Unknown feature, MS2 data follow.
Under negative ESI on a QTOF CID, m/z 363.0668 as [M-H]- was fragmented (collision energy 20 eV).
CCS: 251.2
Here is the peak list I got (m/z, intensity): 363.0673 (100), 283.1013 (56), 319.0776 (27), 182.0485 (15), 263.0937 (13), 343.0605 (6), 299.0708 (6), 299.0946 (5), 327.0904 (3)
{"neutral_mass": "364.0738", "precursor_ion": "C16H13ClFN4O3-", "fragments": "343.0605 C16H12ClN4O3-, 319.0776 C15H13ClFN4O-, 283.1013 C15H12FN4O-, 263.0937 C15H11N4O-, 182.0485 C8H9ClN3-", "neutral_losses": "FH (hydrogen fluoride) to 343.0605, CO2 (carbon dioxide) to 319.0776", "formula": "C16H14ClFN4O3", "rdbe": "11", "groups": "carboxylic acid; amide; aniline nitrogen; benzene ring; pyrrolidine; pyrimidine; aryl fluoride", "smiles": "O=C(O)c1ccc(F)c(NC(=O)c2nc(N3CCCC3)ncc2Cl)c1", "name": "3-[5-chloro-2-(pyrrolidin-1-yl)pyrimidine-4-amido]-4-fluorobenzoic acid"}
